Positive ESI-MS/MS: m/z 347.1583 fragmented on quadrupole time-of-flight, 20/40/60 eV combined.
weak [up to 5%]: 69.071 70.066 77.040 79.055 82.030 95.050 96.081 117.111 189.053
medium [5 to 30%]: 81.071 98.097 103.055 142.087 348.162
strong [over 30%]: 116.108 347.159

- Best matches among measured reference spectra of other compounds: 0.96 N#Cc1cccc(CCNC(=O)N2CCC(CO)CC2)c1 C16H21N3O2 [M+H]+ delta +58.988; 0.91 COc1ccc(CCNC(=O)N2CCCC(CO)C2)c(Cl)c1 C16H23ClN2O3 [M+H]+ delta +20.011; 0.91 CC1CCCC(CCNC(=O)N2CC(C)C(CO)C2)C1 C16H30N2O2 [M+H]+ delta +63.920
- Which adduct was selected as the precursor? [M+H]+
- What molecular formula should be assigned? C16H21F3N2O3
- Exercise: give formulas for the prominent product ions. 189.053 C9H8F3O+, 142.087 C7H12NO2+, 116.108 C6H14NO+, 98.097 C6H12N+, 81.071 C6H9+
- Output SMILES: CC1CN(C(=O)NCCc2ccc(OC(F)(F)F)cc2)CC1CO
